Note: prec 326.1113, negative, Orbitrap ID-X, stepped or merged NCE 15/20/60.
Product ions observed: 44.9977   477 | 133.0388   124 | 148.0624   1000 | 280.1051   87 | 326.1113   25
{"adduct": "[M+HCOO]-", "neutral_mass": "281.1124", "precursor_ion": "C12H16N5O6-", "fragments": "280.1051 C11H14N5O4-; 148.0624 C6H6N5-; 133.0388 C5H3N5-", "neutral_losses": "CH2O2 (formic acid from the adduct) to 280.1051", "formula": "C11H15N5O4", "rdbe": "7", "class": "Nucleosides, nucleotides, and analogues > Purine nucleosides", "groups": "alcohol; aniline nitrogen; imidazole; pyrimidine", "smiles": "CNc1ncnc2c1ncn2C1OC(CO)C(O)C1O", "name": "N6-Methyladenosine"}
